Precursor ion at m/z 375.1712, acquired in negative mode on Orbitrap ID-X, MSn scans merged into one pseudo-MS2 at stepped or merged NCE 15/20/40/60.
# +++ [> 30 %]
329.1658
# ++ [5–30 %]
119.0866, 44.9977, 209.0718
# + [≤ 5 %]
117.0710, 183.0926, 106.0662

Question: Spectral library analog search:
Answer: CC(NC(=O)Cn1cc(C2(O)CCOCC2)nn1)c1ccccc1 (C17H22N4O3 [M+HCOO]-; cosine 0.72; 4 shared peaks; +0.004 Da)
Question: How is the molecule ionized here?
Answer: [M+HCOO]-
Question: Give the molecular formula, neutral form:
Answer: C22H22N2O
Question: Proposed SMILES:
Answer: CCC(C(=O)Nc1ccc(Cc2ccncc2)cc1)c1ccccc1
Question: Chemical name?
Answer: 2-phenyl-N-[4-(4-pyridinylmethyl)phenyl]butanamide
